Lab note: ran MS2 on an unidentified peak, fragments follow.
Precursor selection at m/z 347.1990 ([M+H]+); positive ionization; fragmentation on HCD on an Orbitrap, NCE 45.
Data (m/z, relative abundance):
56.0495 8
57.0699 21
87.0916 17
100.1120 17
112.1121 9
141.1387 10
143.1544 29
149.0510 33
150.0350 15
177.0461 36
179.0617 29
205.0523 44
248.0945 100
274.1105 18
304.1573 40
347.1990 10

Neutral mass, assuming [M+H]+: 347.1990 - 1.0073 = 346.1917 Da.
We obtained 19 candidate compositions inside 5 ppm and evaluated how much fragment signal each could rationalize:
C17H23FN6O 0.0 ppm, 100%
C13H28F2N2O6 +0.5 ppm, 63%
C9H25ClF2N10 -0.9 ppm, 89%
C17H31FN2S2 +1.3 ppm, 49%
C19H27ClN4 -2.0 ppm, 73%
C17H23FN6O (0.0 ppm, RDBE 9) gives the best fit to the product ions.
Product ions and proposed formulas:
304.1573 C15H19FN5O+, loss of C2H5N
274.1105 C13H13FN5O+, loss of C4H11N
248.0945 C11H11FN5O+, loss of C6H13N
205.0523 C9H6FN4O+, loss of C8H18N2
143.1544 C8H19N2+, loss of C9H5FN4O
87.0916 C4H11N2+, loss of C13H13FN4O
57.0699 C4H9+, loss of C13H15FN6O; butyl cation
Confirmed: CC(C)CN1CCN(C(=O)c2n[nH]nc2Nc2ccccc2F)CC1 (C17H23FN6O).
